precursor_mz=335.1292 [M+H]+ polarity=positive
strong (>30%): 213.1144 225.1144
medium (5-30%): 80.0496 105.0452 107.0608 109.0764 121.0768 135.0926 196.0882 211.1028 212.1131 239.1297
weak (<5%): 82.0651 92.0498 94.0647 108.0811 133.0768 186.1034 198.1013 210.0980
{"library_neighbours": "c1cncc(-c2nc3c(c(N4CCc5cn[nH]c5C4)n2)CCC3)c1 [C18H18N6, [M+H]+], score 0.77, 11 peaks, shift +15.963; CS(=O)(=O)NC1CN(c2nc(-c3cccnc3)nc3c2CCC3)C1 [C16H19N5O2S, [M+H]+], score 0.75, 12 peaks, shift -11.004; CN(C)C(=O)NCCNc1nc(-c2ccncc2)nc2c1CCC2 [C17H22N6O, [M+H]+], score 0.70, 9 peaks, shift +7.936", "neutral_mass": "334.1212", "formula": "C14H18N6O2S", "smiles": "NS(=O)(=O)NCCNc1nc(-c2cccnc2)nc2c1CCC2", "instrument": "Bruker timsTOF Pro 2", "collision_energy": "60 eV", "ccs": "178.1"}
